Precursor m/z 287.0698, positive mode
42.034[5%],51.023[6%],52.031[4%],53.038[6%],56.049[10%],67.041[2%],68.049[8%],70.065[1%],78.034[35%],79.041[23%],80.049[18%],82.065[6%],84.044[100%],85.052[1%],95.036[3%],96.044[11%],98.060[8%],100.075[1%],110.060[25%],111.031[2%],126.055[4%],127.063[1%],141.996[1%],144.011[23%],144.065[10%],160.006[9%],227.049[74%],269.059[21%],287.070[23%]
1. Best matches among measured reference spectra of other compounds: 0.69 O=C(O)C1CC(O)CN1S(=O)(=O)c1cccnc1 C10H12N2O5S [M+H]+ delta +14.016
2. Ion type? [M+H]+
3. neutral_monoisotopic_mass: 286.0623
4. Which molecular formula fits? C11H14N2O5S
5. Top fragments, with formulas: 269.059 C11H13N2O4S+; 227.049 C9H11N2O3S+; 144.011 C5H6NO2S+; 110.060 C6H8NO+; 84.044 C4H6NO+; 80.049 C5H6N+; 79.041 C5H5N+; 78.034 C5H4N+
6. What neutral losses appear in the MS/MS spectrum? H2O (water) to 269.059, C2H4O2 (acetic acid) to 227.049
7. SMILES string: O=C(O)CC1CN(S(=O)(=O)c2cccnc2)CCO1
8. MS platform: Orbitrap ID-X, MSn scans merged into one pseudo-MS2
9. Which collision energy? NCE 20/30/40/60 merged
